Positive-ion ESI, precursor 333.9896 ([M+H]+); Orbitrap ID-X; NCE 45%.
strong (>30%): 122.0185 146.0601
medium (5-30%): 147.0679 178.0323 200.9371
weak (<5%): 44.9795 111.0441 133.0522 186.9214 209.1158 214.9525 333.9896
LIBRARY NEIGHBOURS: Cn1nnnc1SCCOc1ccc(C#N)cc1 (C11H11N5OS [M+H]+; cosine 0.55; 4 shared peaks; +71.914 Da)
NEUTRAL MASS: 332.9823
FORMULA: C15H12BrNOS
PRECURSOR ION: C15H13BrNOS+
FRAGMENTS: 200.9371 C7H6BrS+, 178.0323 C9H8NOS+, 147.0679 C9H9NO+, 146.0601 C9H8NO+, 122.0185 C7H6S+
RDBE: 10
GROUPS: thioether, benzene ring, aryl bromide
SMILES: Brc1ccc(SCCc2nc3ccccc3o2)cc1
NAME: 2-{2-[(4-bromophenyl)sulfanyl]ethyl}-1,3-benzoxazole
